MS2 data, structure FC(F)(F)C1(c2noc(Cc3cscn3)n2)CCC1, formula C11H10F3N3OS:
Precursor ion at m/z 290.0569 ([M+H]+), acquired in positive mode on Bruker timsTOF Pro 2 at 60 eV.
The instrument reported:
# >30%
70.995, 98.006 [C4H4NS+]
# 5-30%
100.002
# <5%
72.990, 77.020 [C3H3F2+], 83.029 [C5H4F+], 102.015, 122.022
CCS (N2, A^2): 158.7
